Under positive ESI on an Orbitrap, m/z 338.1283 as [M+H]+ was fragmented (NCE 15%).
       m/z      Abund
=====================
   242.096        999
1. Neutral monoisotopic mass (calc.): 337.1209
2. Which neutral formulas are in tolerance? C14H19N5O3S (+0.5 ppm), C17H15F4N3 (+2.4 ppm), C16H20ClF4N (-3.0 ppm), C11H17F6N3O2 (-4.4 ppm); 30 CHNOPSFCl formulas within 5 ppm
3. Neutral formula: C14H19N5O3S
4. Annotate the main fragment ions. 242.096 C10H16N3O2S+
5. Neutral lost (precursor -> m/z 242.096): C4H4N2O
6. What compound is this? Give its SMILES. c1c(S(=O)(=O)N2CCC(COc3ncccn3)CC2)cnn1C
